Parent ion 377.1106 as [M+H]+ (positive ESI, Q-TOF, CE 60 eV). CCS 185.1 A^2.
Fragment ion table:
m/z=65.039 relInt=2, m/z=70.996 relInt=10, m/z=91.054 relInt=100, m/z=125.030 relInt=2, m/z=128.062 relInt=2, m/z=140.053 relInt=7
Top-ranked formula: C17H20N4O2S2
Connectivity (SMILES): CCCc1nc(CS(=O)(=O)c2nnc(C)n2Cc2ccccc2)cs1
